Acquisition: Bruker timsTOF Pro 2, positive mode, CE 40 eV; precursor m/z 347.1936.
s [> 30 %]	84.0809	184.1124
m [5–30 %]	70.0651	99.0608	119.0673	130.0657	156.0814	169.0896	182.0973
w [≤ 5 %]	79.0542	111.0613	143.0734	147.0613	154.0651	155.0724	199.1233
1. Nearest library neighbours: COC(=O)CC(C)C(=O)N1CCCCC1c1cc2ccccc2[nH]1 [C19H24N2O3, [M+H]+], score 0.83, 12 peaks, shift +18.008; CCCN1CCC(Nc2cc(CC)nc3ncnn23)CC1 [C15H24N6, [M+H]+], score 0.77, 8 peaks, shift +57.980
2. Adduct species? [M+H]+
3. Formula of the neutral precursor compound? C20H24F2N2O
4. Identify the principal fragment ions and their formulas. 184.1124 C13H14N+, 169.0896 C9H12FNO+, 156.0814 C8H11FNO+, 130.0657 C6H9FNO+, 119.0673 C6H9F2+, 99.0608 C6H8F+, 84.0809 C5H10N+, 70.0651 C4H8N+
5. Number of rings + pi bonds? 9
6. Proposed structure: O=C(C1CCCC(F)(F)C1)N1CCCCC1c1cc2ccccc2[nH]1
